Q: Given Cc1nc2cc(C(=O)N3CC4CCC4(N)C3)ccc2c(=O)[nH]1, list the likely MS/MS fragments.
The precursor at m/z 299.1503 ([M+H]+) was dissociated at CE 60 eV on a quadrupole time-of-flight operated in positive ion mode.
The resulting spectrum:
77.040 8 C6H5+
90.034 28
118.030 100
131.061 4 C8H7N2+
159.057 10 C9H7N2O+
160.065 10 C9H8N2O+
187.051 5 C10H7N2O2+
212.086 2
CCS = 197.1
